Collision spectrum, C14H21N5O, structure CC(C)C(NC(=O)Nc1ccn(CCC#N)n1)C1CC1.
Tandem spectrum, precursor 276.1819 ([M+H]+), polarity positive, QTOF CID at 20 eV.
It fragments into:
# m/z;INTENSITY;label
114.1278;33;C7H16N+
163.0614;50;C7H7N4O+
180.0884;95;C7H10N5O+
192.0889;8;C8H10N5O+
220.1186;7;C10H14N5O+
234.1361;8;C11H16N5O+
276.1826;100;C14H22N5O+
